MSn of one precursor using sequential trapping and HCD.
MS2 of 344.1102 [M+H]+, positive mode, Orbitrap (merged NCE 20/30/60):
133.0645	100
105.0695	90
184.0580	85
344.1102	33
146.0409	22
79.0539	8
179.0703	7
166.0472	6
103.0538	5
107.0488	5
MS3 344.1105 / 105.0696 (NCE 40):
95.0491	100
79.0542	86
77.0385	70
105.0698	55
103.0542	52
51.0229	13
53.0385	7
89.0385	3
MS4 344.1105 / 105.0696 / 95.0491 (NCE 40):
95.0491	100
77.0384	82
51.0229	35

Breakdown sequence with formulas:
C16H17F3NO4+, minus C8H8F3NO4 gives C8H9+
Proposed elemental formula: C16H16F3NO4. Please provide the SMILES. O=C(C1COc2ccccc2C1)N1CCC(C(=O)O)(C(F)(F)F)C1.
